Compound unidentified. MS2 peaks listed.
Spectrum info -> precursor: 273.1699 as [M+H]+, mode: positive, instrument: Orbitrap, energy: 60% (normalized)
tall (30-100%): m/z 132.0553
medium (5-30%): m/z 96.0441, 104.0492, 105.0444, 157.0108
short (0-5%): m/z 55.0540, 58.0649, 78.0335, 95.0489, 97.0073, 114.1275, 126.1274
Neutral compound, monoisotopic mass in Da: 272.1637. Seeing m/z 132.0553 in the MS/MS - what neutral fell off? C8H15NO. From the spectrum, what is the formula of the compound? C15H20N4O. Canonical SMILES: O=C(Cn1ncc2cccnc21)N1CCCCCCC1. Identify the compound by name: 1-(azocan-1-yl)-2-{1H-pyrazolo[3,4-b]pyridin-1-yl}ethan-1-one.
